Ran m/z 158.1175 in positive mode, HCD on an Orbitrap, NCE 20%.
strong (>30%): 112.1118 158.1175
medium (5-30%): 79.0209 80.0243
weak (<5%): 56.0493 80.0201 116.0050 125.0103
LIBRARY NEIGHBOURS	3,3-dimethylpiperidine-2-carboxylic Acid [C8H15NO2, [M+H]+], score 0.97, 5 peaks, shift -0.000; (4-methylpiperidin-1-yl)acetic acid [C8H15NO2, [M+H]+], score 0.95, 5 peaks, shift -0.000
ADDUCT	[M+H]+
NEUTRAL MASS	157.1103
FORMULA	C8H15NO2
PRECURSOR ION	C8H16NO2+
FRAGMENTS	112.1118 C7H14N+, 56.0493 C3H6N+
SMILES	CC1(C)CCNC(C(=O)O)C1
